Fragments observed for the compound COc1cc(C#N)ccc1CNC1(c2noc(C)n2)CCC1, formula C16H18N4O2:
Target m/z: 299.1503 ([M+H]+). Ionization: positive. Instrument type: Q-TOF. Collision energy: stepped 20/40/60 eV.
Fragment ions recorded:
30-100%: 89.039 116.050 146.061 215.119
5-30%: 118.066 299.150
0-5%: 91.054 144.056
